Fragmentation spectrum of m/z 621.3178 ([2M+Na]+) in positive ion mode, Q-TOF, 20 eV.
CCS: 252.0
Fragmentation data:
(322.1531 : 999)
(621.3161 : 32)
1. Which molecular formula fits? C17H21N3O2
